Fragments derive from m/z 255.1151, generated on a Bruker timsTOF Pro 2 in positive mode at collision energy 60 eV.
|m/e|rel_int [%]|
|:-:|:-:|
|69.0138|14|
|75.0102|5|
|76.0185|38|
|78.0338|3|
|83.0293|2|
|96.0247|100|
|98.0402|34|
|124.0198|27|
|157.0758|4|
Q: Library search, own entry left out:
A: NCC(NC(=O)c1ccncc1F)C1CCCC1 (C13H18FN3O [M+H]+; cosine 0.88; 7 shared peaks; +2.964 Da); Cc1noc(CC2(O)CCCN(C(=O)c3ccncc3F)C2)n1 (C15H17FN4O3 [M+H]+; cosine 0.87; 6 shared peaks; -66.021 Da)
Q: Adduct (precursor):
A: [M+H]+
Q: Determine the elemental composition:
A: C12H15FN2O3
Q: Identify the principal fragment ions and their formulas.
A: 157.0758 C10H9N2+; 124.0198 C6H3FNO+; 98.0402 C5H5FN+; 96.0247 C5H3FN+; 76.0185 C5H2N+; 75.0102 C5HN+
Q: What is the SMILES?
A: COC1CC(CO)N(C(=O)c2ccncc2F)C1
